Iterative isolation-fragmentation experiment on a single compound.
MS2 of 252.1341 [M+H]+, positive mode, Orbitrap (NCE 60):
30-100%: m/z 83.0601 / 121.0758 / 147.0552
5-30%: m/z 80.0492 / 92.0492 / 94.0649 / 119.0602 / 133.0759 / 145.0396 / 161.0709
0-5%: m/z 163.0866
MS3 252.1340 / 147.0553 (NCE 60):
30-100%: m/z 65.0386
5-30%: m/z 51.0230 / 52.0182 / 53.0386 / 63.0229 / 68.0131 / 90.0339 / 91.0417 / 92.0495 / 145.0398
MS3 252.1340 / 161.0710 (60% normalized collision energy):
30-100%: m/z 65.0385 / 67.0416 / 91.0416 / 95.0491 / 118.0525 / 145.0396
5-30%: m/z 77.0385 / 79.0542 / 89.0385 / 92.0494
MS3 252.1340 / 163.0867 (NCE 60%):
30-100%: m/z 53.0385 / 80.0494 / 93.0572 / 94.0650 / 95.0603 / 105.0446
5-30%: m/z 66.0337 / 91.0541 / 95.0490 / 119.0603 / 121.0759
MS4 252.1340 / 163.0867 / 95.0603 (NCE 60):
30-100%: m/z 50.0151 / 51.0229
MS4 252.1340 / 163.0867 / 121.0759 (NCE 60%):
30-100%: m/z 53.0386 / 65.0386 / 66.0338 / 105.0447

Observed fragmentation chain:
C12H18N3O3+, minus C4H11NO2 gives C8H7N2O+
C12H18N3O3+, minus C3H9NO2 gives C9H9N2O+
C12H18N3O3+, minus C3H7NO2 gives C9H11N2O+, minus C4H4O gives C5H7N2+
C12H18N3O3+, minus C3H7NO2 gives C9H11N2O+, minus C2H2O gives C7H9N2+
FORMULA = C12H17N3O3
SMILES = Cn1nccc1C1C(C(=O)O)CCC(=O)N1CC
